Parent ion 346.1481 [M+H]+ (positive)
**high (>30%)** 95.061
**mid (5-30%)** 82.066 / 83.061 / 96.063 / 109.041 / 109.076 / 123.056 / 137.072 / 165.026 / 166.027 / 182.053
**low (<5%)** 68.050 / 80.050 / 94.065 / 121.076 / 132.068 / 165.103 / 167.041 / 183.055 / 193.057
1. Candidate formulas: C17H17F2N5O (+2.0 ppm), C9H24FN7O2S2 (-2.5 ppm), C11H19F4N5O3 (-4.6 ppm); 57 CHNOPSFCl formulas within 10 ppm
2. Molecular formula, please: C17H17F2N5O
3. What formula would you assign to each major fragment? 182.053 C8H6F2N3+, 165.026 C8H3F2N2+, 137.072 C7H9N2O+, 123.056 C6H7N2O+, 109.076 C6H9N2+, 109.041 C5H5N2O+, 95.061 C5H7N2+, 83.061 C4H7N2+
4. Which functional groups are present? benzene ring, pyrazole, pyrimidine, aryl fluoride
5. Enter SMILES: Cn1cc(C2OCCCC2Nc2ncnc3cc(F)c(F)cc23)cn1
6. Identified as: 6,7-difluoro-N-[(2R,3S)-2-(1-methyl-1H-pyrazol-4-yl)oxan-3-yl]quinazolin-4-amine
7. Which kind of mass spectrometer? Bruker timsTOF Pro 2
8. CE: 60 eV
9. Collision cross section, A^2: 179.2
